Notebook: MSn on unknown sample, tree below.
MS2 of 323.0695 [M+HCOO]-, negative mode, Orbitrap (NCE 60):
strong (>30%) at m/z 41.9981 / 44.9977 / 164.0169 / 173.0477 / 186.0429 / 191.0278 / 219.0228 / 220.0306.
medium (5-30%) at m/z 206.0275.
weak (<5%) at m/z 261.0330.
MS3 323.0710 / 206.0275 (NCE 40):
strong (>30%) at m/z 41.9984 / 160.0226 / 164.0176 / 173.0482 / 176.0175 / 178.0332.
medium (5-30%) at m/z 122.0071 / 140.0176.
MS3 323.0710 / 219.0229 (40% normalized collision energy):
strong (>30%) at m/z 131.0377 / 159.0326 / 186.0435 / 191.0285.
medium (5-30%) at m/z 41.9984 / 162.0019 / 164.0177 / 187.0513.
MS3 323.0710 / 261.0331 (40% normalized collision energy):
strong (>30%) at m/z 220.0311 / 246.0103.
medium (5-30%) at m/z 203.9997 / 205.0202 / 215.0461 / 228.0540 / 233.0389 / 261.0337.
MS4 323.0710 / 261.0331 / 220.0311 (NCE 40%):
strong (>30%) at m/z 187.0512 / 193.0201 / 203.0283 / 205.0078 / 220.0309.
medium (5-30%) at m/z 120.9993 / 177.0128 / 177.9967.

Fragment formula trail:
C14H15N2O5S-, minus C4H7NO3 gives C10H8NO2S-
C14H15N2O5S-, minus C4H8O3 gives C10H7N2O2S-
C14H15N2O5S-, minus C2H6O2 gives C12H9N2O3S-, minus C2HO gives C10H8N2O2S-
Chemical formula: C13H14N2O3S
Structure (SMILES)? CC1(O)CN(C(=O)c2ccc3c(c2)NC(=O)CS3)C1
